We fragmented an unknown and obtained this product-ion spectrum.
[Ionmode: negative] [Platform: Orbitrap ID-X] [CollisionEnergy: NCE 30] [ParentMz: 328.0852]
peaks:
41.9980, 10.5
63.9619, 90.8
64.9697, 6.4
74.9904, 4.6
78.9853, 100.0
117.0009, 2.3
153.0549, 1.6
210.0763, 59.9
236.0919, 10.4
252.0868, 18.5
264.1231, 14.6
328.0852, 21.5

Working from [M-H]-: M = 328.0852 + 1.0073 = 329.0925 Da.
Formula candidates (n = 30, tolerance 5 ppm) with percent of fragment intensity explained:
C9H20ClN5O4S +0.1 ppm, 77%
C12H21F2NO3S2 -1.9 ppm, 100%
C14H19NO6S -2.5 ppm, 100%
C12H18F3NO4S +4.9 ppm, 92%
Candidate C14H19NO6S preferred (-2.5 ppm, RDBE 6); candidates such as C12H21F2NO3S2 achieve the same coverage only with more heteroatom kinds.
Major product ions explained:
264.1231 C14H18NO4-, loss of sulfur dioxide (O2S)
210.0763 C10H12NO4-, loss of C4H6O2S
78.9853 CH3O2S-, loss of C13H15NO4
63.9619 O2S-, loss of C14H18NO4
41.9980 CNO-, loss of C13H18O5S; cyanate
Fragment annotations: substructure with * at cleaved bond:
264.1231 *CCC(C*)NC(=O)c1cc(OC)c(OC)c(OC)c1
210.0763 *NC(=O)c1cc(OC)c(OC)c(OC)c1
In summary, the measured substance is COc1cc(C(=O)NC2CCS(=O)(=O)C2)cc(OC)c1OC, of composition C14H19NO6S.
